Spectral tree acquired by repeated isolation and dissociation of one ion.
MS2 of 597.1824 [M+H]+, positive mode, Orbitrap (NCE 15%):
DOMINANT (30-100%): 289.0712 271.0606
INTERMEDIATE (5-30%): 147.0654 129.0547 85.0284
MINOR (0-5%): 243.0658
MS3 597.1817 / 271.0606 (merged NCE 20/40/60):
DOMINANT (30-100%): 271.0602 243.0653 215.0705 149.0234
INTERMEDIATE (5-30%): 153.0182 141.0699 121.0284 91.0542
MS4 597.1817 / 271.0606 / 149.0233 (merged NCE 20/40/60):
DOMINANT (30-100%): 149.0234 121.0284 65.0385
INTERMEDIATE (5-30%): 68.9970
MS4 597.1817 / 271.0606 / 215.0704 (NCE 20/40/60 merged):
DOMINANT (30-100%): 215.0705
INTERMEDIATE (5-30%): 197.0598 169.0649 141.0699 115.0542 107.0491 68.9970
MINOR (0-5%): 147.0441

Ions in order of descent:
C27H33O15+, minus C12H22O10 gives C15H11O5+, minus C7H6O2 gives C8H5O3+
C27H33O15+, minus C12H22O10 gives C15H11O5+, minus C2O2 gives C13H11O3+
Top-ranked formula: C27H32O15. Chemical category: Phenylpropanoids and polyketides > Flavonoids > Flavonoid glycosides. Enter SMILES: CC1OC(OCC2OC(Oc3cc(O)cc4c3C(=O)C(O)(Cc3ccc(O)cc3)O4)C(O)C(O)C2O)C(O)C(O)C1O.
